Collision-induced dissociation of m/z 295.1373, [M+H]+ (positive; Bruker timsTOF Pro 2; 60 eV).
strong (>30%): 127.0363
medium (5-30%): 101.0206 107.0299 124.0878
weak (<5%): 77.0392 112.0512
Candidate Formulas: C14H16F2N4O (+2.7 ppm), C16H22O3S (+3.6 ppm), C14H19FN4S (-4.8 ppm); 26 CHNOPSFCl formulas within 10 ppm
Formula: C14H16F2N4O
Fragments: 127.0363 C7H5F2+
Smiles: Fc1cccc(F)c1CN1CCCC(c2nnc(N)o2)C1
